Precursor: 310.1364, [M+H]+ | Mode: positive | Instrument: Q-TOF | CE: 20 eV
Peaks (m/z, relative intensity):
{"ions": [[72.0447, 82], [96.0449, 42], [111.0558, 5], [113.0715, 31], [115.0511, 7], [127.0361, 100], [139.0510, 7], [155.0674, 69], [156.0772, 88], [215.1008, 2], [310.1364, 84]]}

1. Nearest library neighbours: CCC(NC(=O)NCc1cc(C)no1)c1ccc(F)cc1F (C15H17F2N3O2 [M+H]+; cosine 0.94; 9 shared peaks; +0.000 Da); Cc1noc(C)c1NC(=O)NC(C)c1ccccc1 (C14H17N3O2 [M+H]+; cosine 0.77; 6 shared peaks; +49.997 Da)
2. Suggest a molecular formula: C15H17F2N3O2
3. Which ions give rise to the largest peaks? 156.0772 C6H10N3O2+, 155.0674 C9H9F2+, 127.0361 C7H5F2+
4. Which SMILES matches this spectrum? CCC(NC(=O)NCc1cc(C)no1)c1cc(F)ccc1F
